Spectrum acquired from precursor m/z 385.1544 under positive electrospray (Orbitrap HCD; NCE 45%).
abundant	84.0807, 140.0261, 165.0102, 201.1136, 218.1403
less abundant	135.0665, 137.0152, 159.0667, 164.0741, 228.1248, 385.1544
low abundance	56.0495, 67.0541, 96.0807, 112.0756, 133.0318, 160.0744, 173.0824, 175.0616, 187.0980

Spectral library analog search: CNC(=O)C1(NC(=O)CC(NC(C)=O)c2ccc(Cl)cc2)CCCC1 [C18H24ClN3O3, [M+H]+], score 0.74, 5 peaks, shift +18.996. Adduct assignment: [M+H]+. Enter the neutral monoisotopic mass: 384.1465. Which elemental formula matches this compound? C19H21ClN6O. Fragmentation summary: 218.1403 C11H16N5+; 201.1136 C11H13N4+; 140.0261 C7H7ClN+; 135.0665 C6H7N4+; 84.0807 C5H10N+. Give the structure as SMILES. O=C(CNc1cccc(Cl)c1)NC1CCCN(c2ncnc3[nH]ccc23)C1. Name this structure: BTK IN-1.
